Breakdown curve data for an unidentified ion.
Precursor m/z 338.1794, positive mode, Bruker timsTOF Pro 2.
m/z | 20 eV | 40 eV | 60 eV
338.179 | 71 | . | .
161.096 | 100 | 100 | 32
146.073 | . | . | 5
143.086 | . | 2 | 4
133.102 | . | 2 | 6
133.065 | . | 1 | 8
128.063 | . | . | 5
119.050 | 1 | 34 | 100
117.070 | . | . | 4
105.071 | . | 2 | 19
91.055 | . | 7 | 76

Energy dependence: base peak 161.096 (C11H13O+) at low CE -> 119.050 (C8H7O+) at high CE.
{"adduct": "[M+H]+", "formula": "C18H27NO3S", "smiles": "N1(Cc2cccc3c2OC(C)(C)C3)CCC(S(=O)(=O)CC)CC1", "name": "1-[(2,2-dimethyl-2,3-dihydro-1-benzofuran-7-yl)methyl]-4-(ethanesulfonyl)piperidine"}
